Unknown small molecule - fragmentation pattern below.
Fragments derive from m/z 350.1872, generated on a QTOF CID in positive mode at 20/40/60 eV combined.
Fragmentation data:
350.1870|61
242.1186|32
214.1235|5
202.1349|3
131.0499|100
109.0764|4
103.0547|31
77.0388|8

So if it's [M+H]+, the molecule itself is 350.1872 - 1.0073 = 349.1799 Da.
Candidate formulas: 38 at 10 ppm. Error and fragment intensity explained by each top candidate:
C18H24FN3O3 -0.7 ppm, 100%
C19H28NO3P -2.2 ppm, 97%
C12H25FN7O2P +2.2 ppm, 100%
C21H23N3O2 +2.6 ppm, 100%
C18H27N3O2S -7.1 ppm, 100%
Equal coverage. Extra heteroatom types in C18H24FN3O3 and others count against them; C21H23N3O2 stands (+2.6 ppm, RDBE 12).
Assign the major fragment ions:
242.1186 C15H16NO2+, loss of C6H8N2
214.1235 C14H16NO+, loss of C7H8N2O
131.0499 C9H7O+, loss of C12H17N3O
103.0547 C8H7+, loss of C13H17N3O2
77.0388 C6H5+, loss of C15H19N3O2; phenyl
Which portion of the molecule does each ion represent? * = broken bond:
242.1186 *C(=O)C1CCCN(C(=O)c2ccc(C=C)cc2)C1
214.1235 *C1CCCN(C(=O)c2ccc(C=C)cc2)C1
131.0499 *C(=O)c1ccc(C=C)cc1
103.0547 *c1ccc(C=C)cc1
Annotation: C1CCN(C(=O)c2ccc(C=C)cc2)CC1C(=O)Nc1ccc(C)cn1, C21H23N3O2
